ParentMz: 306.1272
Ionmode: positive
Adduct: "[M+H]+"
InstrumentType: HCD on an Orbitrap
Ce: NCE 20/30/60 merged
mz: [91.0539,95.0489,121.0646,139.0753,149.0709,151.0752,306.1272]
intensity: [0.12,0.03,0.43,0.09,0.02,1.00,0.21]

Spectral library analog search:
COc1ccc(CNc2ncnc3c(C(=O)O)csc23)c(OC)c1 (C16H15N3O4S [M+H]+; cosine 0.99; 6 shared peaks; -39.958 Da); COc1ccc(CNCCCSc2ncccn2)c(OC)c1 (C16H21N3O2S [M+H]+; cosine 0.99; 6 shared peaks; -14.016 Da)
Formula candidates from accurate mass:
C15H19N3O2S (+0.4 ppm), C10H22F2NO5P (-1.4 ppm), C12H23ClF3NS (+2.4 ppm), C12H17F2N3O4 (+4.0 ppm); 20 CHNOPSFCl formulas within 5 ppm
Best-fit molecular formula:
C15H19N3O2S
What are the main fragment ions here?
151.0752 C9H11O2+, 139.0753 C8H11O2+, 121.0646 C8H9O+, 95.0489 C6H7O+, 91.0539 C7H7+
Which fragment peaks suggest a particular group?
121.0646 = methoxybenzyl, 91.0539 = benzyl/tropylium
In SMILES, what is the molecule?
COc1ccc(CNc2nc(SC)ncc2C)c(OC)c1
